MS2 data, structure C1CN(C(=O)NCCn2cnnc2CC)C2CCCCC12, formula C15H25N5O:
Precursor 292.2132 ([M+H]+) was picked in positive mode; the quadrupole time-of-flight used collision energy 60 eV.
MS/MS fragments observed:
STRONG (>30%): 99.056 [C4H7N2O+]
MEDIUM (5-30%): 67.054 [C5H7+], 79.054 [C6H7+], 81.070 [C6H9+], 87.055 [C3H7N2O+], 109.101 [C8H13+], 195.150 [C11H19N2O+]
WEAK (<5%): 65.039 [C5H5+]
CCS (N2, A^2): 170.6
